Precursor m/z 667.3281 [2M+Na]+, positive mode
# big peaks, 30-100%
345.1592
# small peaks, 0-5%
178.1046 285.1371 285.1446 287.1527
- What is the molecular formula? C17H23FN2O3
- Instrument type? Bruker timsTOF Pro 2
- Collision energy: stepped 20/40/60 eV
- CCS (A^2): 240.8
